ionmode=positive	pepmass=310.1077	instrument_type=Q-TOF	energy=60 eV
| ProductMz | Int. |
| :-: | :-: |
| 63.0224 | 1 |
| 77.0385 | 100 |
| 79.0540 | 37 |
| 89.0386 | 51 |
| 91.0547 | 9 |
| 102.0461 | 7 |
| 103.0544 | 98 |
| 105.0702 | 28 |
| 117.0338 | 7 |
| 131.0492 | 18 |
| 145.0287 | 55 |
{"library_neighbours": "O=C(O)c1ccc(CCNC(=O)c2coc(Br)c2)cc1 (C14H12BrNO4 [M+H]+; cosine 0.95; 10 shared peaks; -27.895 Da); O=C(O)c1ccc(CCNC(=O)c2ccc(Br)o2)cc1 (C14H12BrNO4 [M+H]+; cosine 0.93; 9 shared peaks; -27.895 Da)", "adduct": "[M+H]+", "formula": "C18H15NO4", "smiles": "O=C(O)c1ccc(CCNC(=O)c2coc3ccccc23)cc1"}
